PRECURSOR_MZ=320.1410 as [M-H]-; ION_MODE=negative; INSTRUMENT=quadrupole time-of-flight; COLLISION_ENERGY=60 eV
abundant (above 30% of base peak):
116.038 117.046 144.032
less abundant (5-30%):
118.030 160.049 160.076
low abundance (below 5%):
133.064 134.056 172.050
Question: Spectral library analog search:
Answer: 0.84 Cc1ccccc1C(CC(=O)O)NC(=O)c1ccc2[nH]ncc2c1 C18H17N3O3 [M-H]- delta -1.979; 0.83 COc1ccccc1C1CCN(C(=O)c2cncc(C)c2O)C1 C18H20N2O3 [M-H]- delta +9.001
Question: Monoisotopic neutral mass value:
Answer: 321.1477
Question: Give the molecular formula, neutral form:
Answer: C19H19N3O2
Question: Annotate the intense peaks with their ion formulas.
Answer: 160.076 C10H10NO-, 144.032 C8H4N2O-, 117.046 C7H5N2-, 116.038 C7H4N2-
Question: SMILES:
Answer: COc1ccc(C2CCCN2C(=O)c2c[nH]c3ncccc23)cc1
